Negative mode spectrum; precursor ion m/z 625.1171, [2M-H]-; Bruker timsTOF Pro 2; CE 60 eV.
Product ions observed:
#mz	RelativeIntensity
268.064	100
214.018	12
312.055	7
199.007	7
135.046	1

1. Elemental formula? C13H15NO6S
2. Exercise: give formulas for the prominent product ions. 312.055 C13H14NO6S-, 268.064 C12H14NO4S-, 214.018 C8H8NO4S-, 199.007 C8H7O4S-
3. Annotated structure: O=C(O)C1CCN(S(=O)(=O)c2ccc3c(c2)OCCO3)C1
